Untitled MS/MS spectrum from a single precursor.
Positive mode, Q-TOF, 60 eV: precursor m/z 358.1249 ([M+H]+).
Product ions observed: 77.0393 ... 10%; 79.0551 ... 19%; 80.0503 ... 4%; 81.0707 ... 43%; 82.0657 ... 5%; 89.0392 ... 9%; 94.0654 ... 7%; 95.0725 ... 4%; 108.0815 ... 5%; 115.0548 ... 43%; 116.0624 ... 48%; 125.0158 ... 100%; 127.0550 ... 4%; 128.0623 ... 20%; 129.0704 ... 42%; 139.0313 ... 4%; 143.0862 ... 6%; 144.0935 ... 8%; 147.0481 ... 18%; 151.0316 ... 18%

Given [M+H]+, one obtains M = 358.1249 - 1.0073 = 357.1176 Da.
formula_candidates=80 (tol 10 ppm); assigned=C17H24ClNO3S; error=+3.0 ppm; rdbe=6
How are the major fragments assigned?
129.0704 C10H9+, loss of C7H16ClNO3S
128.0623 C10H8+, loss of C7H17ClNO3S
125.0158 C7H6Cl+, loss of C10H19NO3S; chlorobenzyl
116.0624 C9H8+, loss of C8H17ClNO3S
115.0548 C9H7+, loss of C8H18ClNO3S
81.0707 C6H9+, loss of C11H16ClNO3S
79.0551 C6H7+, loss of C11H18ClNO3S
Observed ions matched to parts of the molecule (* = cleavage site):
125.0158 *C(*)c1cccc(Cl)c1
79.0551 *c1cccc(*)c1
Structure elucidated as O=S1(=O)CCC(O)(CN2CCCCC2c2cccc(Cl)c2)CC1; its formula is C17H24ClNO3S.
